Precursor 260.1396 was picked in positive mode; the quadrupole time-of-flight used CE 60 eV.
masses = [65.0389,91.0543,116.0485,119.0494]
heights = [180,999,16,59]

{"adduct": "[M+H]+", "formula": "C14H17N3O2", "smiles": "Cc1noc(C(C)(C)NC(=O)c2ccccc2C)n1", "name": "2-methyl-N-[2-(3-methyl-1,2,4-oxadiazol-5-yl)propan-2-yl]benzamide"}
